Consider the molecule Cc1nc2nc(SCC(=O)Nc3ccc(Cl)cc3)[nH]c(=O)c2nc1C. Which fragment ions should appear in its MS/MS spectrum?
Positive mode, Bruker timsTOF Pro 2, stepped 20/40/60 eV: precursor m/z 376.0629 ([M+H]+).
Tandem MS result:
107.061:24 134.072:15 140.027:3 162.067:29 164.028:8 192.023:6[C8H6N3OS+] 221.050:16[C9H9N4OS+] 249.045:100[C10H9N4O2S+]
Collision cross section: 190.9
